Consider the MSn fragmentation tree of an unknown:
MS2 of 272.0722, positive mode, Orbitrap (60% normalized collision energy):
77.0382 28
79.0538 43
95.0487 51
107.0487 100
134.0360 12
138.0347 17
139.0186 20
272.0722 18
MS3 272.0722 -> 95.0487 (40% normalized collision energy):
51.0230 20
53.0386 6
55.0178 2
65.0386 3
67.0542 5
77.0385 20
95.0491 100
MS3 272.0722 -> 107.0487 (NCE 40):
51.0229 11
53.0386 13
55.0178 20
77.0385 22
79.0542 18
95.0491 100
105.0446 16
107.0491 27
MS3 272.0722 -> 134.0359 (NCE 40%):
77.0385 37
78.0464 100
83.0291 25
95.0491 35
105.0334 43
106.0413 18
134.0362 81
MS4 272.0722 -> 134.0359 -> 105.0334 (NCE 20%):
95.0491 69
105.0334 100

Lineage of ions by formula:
C15H11FNO3+ -(C9H4FNO2)-> C6H7O+
adduct: [M+H]+
formula: C15H10FNO3
class: Organoheterocyclic compounds > Azoles > Oxazoles
smiles: C=Cc1cc(O)cc2nc(-c3ccc(O)c(F)c3)oc12
name: Prinaberel
